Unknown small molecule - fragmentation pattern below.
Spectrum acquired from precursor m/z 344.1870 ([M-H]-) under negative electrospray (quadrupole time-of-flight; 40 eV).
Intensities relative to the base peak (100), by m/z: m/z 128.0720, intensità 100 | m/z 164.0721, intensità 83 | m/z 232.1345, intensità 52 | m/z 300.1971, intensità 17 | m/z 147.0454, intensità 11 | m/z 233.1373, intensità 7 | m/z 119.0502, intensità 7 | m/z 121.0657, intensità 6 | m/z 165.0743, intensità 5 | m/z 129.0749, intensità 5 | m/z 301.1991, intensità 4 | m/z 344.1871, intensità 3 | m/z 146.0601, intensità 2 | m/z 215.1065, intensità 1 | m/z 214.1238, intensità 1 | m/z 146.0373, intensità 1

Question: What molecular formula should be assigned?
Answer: C20H27NO4
Question: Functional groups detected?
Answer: carboxylic acid, amide, benzene ring, pyrrolidine
Question: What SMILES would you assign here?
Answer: CC1(C(=O)O)CCN(C(=O)CCc2cccc(OC3CCCC3)c2)C1
